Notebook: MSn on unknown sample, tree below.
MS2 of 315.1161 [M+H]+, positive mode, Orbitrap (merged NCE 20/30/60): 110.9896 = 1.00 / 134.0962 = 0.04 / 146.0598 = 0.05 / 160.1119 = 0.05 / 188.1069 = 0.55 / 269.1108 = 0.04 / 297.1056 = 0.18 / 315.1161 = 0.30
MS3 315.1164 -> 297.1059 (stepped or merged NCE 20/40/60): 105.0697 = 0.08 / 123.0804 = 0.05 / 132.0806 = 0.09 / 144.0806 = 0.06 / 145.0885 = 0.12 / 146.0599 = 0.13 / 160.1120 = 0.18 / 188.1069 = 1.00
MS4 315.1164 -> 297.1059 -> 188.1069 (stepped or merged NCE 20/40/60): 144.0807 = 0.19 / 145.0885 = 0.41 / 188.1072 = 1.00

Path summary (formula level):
C17H19N2O2S+ -(H2O)-> C17H17N2OS+ -(C5H3NS)-> C12H14NO+
1. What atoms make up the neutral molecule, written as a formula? C17H18N2O2S
2. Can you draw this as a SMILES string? Cc1cc(C)cc(N2CCC(NC(=O)c3cccs3)C2=O)c1
